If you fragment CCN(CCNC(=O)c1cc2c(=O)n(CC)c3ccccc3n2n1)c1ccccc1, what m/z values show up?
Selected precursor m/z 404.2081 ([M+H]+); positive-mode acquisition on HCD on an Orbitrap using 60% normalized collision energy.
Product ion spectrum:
ions <- data.frame(mz = c(45.033, 156.055, 211.062, 212.045, 239.093, 240.077, 255.088, 258.087, 283.120),
  rel_int = c(45, 25, 204, 47, 999, 290, 48, 193, 330),
  ion = c(NA, "C9H6N3+", "C11H7N4O+", "C11H6N3O2+", "C13H11N4O+", "C13H10N3O2+", "C13H11N4O2+", NA, "C15H15N4O2+"))
